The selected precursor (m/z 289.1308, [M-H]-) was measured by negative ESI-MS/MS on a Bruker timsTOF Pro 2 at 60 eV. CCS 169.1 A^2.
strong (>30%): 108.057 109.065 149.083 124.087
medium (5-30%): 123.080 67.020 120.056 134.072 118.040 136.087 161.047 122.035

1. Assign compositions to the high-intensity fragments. 149.083 C7H9N4-, 124.087 C6H10N3-, 108.057 C5H6N3-
2. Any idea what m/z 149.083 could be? C7H9N4-
3. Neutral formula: C14H18N4O3
4. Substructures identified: amide; morpholine; furan
5. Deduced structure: CC(C)c1n[nH]c(C2CN(C(=O)c3ccco3)CCO2)n1
